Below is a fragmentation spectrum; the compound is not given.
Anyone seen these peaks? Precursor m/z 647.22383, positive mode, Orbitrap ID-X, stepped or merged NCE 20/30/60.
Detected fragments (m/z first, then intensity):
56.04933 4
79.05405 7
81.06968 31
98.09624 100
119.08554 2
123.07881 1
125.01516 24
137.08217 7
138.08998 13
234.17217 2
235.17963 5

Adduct [M+H]+ -> M = 647.22383 - 1.0073 = 646.2166 Da
Accurate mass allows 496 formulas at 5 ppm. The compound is C30H39ClN6O4S2 (+0.4 ppm, 14 rings plus double bonds).
Assigned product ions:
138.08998 C6H10N4+, loss of C24H30ClN2O4S2
125.01516 C7H6Cl+, loss of C23H34N6O4S2; chlorobenzyl
98.09624 C6H12N+, loss of C24H28ClN5O4S2
81.06968 C6H9+, loss of C24H31ClN6O4S2
79.05405 C6H7+, loss of C24H33ClN6O4S2
Possible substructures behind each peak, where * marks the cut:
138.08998 *N(*)Cc1ccnc(NC)n1
125.01516 *Cc1ccc(Cl)cc1
98.09624 *C1CCC(N)CC1
81.06968 *C1CCC(*)CC1
Solution: Deltasonamide 2 (C30H39ClN6O4S2), SMILES CNc1nccc(CN(C2CCC(N)CC2)S(=O)(=O)c2ccc(S(=O)(=O)N(Cc3ccc(Cl)cc3)C3CCCC3)cc2)n1.
